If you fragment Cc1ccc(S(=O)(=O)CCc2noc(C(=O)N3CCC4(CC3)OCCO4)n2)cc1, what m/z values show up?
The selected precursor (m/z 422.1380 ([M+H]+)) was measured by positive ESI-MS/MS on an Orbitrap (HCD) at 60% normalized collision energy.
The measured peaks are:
45.0333 4
55.0539 11
79.0208 7
83.0487 100
97.0392 5
98.0231 4
138.0709 14
142.0494 21
155.0157 4
157.0314 3
164.0866 6
192.0815 12
